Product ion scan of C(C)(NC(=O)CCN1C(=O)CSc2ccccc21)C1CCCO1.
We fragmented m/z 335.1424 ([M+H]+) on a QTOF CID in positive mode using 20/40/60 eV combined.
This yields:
high: 220.0430 150.0377 178.0325. mid: 335.1424 117.0578 170.1179 166.0326 99.0808 109.0110. low: 81.0704 116.1071 148.0223.
CCS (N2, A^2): 174.5
